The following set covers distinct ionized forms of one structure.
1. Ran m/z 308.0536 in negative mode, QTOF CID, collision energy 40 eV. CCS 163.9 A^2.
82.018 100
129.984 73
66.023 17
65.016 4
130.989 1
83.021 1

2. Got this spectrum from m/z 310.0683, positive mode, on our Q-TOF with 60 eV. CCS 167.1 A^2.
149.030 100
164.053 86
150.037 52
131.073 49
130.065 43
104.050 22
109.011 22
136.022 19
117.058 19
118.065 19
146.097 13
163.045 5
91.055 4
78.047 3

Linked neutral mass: 309.0609 from 308.0536 as [M-H]-, 309.0610 from 310.0683 as [M+H]+
1. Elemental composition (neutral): C13H15N3O2S2
2. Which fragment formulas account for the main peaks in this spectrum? from the [M-H]- precursor, 129.984 C3H2N2O2S-, 66.023 C3H2N2-, 65.016 C3HN2-
3. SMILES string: CC1Sc2ccccc2N(S(=O)(=O)c2c[nH]cn2)C1C
